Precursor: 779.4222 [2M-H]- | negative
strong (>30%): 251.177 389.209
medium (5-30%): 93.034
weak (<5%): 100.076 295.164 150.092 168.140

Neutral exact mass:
390.2155
Molecular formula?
C21H30N2O5
What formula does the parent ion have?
C42H59N4O10-
Structure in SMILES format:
CC(C)(C)C(=O)N1CCC(C(=O)NC(C)(COc2ccccc2)C(=O)O)CC1
Instrument:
Bruker timsTOF Pro 2
Which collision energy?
stepped 20/40/60 eV
Collision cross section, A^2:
287.0
